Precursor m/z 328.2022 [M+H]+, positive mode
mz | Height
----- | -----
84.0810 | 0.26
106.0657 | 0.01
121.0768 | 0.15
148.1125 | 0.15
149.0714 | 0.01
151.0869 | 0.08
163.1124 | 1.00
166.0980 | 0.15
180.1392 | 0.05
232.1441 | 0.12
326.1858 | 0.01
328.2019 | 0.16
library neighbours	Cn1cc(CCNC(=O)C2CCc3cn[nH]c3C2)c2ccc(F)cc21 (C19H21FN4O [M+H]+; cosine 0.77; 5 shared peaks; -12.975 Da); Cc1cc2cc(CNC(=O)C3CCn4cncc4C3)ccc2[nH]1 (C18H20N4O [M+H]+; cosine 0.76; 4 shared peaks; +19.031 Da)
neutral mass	327.1947
formula	C19H25N3O2
precursor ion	C19H26N3O2+
smiles	CCc1ccc(C2CCCCN2C(=O)C2CCCc3[nH]ncc32)o1
name	4-[2-(5-ethylfuran-2-yl)piperidine-1-carbonyl]-4,5,6,7-tetrahydro-1H-indazole
instrument	Bruker timsTOF Pro 2
collision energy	20 eV
ccs	178.8
